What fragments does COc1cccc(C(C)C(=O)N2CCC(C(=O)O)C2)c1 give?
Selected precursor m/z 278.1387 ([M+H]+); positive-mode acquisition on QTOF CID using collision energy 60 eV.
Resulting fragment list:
77.040 991
79.056 606
91.055 512
92.063 148
103.055 999
105.071 959
120.058 425
135.081 285
